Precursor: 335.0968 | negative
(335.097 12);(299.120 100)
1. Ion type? [M+Cl]-
2. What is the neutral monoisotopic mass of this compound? 300.1274
3. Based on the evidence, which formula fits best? C17H17FN2O2
4. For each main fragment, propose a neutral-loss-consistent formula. 299.120 C17H16FN2O2-
5. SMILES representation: N(C(=O)C(C)c1cccc(F)c1)c1cnc2c(c1)COCC2
6. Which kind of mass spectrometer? Orbitrap ID-X
7. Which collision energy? NCE 15
